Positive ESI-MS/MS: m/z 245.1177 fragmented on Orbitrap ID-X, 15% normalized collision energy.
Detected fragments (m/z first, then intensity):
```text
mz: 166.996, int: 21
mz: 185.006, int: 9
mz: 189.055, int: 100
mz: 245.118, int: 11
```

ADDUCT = [M+H]+
NEUTRAL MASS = 244.1099
CANDIDATE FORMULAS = C8H16N6OS (-0.8 ppm), C6H18FN4O3P (+1.5 ppm), C15H16O3 (+2.0 ppm), C12H17FO4 (-2.7 ppm); 7 CHNOPSFCl formulas within 5 ppm
FORMULA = C15H16O3
FRAGMENTS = 189.055 C11H9O3+
NP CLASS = Shikimates and Phenylpropanoids; Coumarins
NAME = Osthole
SMILES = COc1ccc2ccc(=O)oc2c1CC=C(C)C
MAIN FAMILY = Apiaceae
